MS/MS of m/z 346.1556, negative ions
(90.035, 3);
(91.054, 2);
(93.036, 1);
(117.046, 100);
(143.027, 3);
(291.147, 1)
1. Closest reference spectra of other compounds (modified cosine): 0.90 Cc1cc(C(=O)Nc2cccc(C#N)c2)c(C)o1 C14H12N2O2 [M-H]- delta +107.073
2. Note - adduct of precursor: [M-H]-
3. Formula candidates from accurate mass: C21H21N3O2 (-1.4 ppm), C14H26FN5S2 (+4.4 ppm), C9H24F2N7O3P (-5.1 ppm); 47 CHNOPSFCl formulas within 10 ppm
4. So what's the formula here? C21H21N3O2
5. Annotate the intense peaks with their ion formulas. 117.046 C7H5N2-
6. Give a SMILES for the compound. Cc1ccccc1C(=O)N1CCC(C(=O)Nc2cccc(C#N)c2)CC1
7. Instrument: Bruker timsTOF Pro 2
8. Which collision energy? 60 eV
9. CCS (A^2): 204.0
